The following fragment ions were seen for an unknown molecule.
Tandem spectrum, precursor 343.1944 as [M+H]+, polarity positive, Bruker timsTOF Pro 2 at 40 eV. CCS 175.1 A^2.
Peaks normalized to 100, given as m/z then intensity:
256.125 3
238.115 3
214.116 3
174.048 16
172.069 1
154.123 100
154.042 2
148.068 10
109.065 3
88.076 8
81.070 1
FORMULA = C16H24F2N4O2
RDBE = 6
SMILES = O=C(CC1(N2CCOCC2)CCCC1)Nc1ccn(CC(F)F)n1
